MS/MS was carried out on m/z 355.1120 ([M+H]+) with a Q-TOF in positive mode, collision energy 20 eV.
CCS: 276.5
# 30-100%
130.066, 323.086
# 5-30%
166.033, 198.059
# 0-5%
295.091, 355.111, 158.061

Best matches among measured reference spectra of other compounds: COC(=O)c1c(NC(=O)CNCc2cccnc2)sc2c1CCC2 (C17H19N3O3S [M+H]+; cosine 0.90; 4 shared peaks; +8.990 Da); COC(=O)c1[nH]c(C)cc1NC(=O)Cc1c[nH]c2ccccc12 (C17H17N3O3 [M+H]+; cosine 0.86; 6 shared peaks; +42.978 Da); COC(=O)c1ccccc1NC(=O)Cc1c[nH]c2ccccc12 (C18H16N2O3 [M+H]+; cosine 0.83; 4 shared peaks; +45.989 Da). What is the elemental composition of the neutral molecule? C19H18N2O3S. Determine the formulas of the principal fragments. 323.086 C18H15N2O2S+, 198.059 C9H12NO2S+, 166.033 C8H8NOS+, 130.066 C9H8N+. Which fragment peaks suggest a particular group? 130.066 = indolylmethyl (quinolinium). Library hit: methyl 2-[2-(1H-indol-3-yl)acetamido]-4H,5H,6H-cyclopenta[b]thiophene-3-carboxylate. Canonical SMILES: N(C(=O)Cc1c[nH]c2ccccc12)c1sc2c(c1C(=O)OC)CCC2.
